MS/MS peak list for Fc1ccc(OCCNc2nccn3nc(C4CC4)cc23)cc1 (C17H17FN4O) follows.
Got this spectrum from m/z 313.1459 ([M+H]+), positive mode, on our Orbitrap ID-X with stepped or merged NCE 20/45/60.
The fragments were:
big peaks [30-100%]: 201.1136 [C11H13N4+] 313.1456 [C17H18FN4O+]
mid-size peaks [5-30%]: 120.0553 [C6H6N3+] 134.0711 135.0790 146.0710 [C8H8N3+] 173.0821 [C9H9N4+] 174.0901 [C9H10N4+]
small peaks [0-5%]: 80.0491 107.0600 132.0554 [C7H6N3+] 148.0740 [C7H8N4+] 158.0711 [C9H8N3+] 159.0662 [C8H7N4+] 160.0869 [C9H10N3+] 187.0979 [C10H11N4+]
